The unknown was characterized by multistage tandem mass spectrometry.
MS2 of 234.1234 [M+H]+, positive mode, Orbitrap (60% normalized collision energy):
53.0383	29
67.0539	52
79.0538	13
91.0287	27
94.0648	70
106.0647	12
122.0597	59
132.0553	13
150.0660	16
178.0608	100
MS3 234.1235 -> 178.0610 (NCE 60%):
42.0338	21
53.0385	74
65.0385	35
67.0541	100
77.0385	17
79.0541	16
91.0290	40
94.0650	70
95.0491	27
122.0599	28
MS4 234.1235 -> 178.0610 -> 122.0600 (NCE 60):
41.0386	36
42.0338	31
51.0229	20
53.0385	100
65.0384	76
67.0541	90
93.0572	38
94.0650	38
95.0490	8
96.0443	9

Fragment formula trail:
C12H16N3O2+ -(C4H8)-> C8H8N3O2+ -(CN2O)-> C7H8NO+
Provide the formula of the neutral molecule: C12H15N3O2
Name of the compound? 1-(butan-2-yl)-6-methyl-1H-pyrazolo[3,4-b]pyridine-4-carboxylic acid
Deduced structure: CCC(C)n1ncc2c(C(=O)O)cc(C)nc21
